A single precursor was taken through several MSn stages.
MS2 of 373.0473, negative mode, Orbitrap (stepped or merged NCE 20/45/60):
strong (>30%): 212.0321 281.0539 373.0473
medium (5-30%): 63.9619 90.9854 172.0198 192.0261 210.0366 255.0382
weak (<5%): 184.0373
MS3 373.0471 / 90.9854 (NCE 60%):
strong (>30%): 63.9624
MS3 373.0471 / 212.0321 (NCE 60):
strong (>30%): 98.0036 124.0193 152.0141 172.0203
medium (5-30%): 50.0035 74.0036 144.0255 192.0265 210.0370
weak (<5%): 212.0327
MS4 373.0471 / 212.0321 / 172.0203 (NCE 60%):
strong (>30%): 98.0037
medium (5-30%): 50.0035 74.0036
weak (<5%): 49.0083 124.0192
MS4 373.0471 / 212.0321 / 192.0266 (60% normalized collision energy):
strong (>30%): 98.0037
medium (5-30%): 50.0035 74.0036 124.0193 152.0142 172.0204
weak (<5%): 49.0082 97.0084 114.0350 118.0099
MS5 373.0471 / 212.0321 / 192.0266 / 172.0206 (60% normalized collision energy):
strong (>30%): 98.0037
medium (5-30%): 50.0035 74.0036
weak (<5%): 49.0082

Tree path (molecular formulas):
C15H12F3N2O4S-, minus C13H9F3N2O2 gives C2H3O2S-
ADDUCT	[M-H]-
FORMULA	C15H13F3N2O4S
SMILES	O=C(c1cc2cccc(C(F)(F)F)c2[nH]c1=O)N1CCS(=O)(=O)CC1
